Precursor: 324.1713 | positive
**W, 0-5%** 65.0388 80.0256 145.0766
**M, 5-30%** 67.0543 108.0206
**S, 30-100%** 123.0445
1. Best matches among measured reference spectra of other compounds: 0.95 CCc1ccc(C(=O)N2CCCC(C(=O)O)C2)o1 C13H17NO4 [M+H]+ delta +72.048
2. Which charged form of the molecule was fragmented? [M+H]+
3. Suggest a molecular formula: C19H21N3O2
4. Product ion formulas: 123.0445 C7H7O2+, 67.0543 C5H7+, 65.0388 C5H5+
5. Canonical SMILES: c1ccc(N2CCCN(C(=O)c3ccc(CC)o3)CC2)c(C#N)c1
6. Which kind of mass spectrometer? Bruker timsTOF Pro 2
7. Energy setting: 60 eV
8. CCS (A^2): 172.2
